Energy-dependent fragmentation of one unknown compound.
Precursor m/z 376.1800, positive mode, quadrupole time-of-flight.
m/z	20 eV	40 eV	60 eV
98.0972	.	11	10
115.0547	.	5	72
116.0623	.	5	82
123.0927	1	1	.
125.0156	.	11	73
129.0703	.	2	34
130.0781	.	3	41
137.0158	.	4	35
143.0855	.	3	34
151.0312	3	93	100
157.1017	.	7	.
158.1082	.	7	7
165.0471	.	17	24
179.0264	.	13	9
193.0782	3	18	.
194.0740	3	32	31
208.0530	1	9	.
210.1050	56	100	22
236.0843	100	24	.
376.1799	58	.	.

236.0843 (C13H15ClNO+) dominates at low energy and 151.0312 (C9H8Cl+) at high energy.
{"adduct": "[M+H]+", "fragments": "236.0843 C13H15ClNO+; 210.1050 C12H17ClN+; 194.0740 C11H13ClN+; 193.0782 C12H14Cl+; 165.0471 C10H10Cl+; 151.0312 C9H8Cl+; 143.0855 C11H11+; 137.0158 C8H6Cl+", "formula": "C20H26ClN3O2", "smiles": "CC1(c2ccc(Cl)cc2)CCN(C(=O)NCCc2c(C)noc2C)CC1", "name": "4-(4-chlorophenyl)-N-[2-(3,5-dimethyl-1,2-oxazol-4-yl)ethyl]-4-methylpiperidine-1-carboxamide"}
